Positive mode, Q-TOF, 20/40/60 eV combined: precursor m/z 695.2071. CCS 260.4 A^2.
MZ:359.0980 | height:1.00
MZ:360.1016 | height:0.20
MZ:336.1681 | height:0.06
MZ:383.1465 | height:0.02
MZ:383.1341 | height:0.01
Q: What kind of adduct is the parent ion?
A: [2M+Na]+
Q: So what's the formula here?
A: C17H15F3N2O2
Q: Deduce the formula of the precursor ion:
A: C34H30F6N4NaO4+
Q: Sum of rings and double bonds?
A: 10
